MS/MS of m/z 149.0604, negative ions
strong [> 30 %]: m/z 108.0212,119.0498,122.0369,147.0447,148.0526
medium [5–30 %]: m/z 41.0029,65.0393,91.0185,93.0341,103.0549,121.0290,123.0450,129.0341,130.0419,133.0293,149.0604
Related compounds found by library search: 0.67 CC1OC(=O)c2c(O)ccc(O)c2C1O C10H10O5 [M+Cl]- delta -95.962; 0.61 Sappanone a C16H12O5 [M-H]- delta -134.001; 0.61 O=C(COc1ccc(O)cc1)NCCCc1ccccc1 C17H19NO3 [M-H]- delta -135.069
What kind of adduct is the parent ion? [M-H]-
Anyone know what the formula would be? C9H10O2
Interpreted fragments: 122.0369 C7H6O2-, 121.0290 C7H5O2-, 108.0212 C6H4O2-
Likely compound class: Benzenediols
What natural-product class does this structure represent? Shikimates and Phenylpropanoids > Phenylpropanoids (C6-C3) > Cinnamic acids and derivatives
What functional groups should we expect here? phenol, benzene ring
Proposed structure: C=CCc1ccc(O)c(O)c1
Name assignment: 4-Allylpyrocatechol
Known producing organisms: Piper betle, Dracaena draco and others
Instrument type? Orbitrap ID-X
CE: NCE 60%
